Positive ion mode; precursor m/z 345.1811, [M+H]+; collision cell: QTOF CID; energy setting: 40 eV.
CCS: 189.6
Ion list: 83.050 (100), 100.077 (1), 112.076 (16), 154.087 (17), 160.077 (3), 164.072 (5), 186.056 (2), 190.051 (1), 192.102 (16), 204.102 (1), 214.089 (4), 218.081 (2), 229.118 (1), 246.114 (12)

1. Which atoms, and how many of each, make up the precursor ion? C19H25N2O4+
2. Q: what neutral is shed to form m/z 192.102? C8H11NO2
3. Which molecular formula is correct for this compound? C19H24N2O4
4. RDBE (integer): 9
5. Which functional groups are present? ester, amide, methoxy, benzene ring
6. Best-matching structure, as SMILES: C(CNC(=O)C1CC1C)C(=O)N1CCCc2c(C(=O)OC)cccc21
7. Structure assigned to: methyl 1-{3-[(2-methylcyclopropyl)formamido]propanoyl}-1,2,3,4-tetrahydroquinoline-5-carboxylate
